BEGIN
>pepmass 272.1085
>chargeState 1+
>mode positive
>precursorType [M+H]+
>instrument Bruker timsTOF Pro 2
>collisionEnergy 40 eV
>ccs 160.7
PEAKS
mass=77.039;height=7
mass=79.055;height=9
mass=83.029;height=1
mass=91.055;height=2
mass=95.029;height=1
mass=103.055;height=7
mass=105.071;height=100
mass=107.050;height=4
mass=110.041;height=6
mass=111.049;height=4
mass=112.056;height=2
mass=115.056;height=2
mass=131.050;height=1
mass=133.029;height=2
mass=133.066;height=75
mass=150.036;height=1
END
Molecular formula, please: C16H14FNO2
Inferred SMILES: O=C(Nc1ccc(F)cc1)C1CCOc2ccccc21
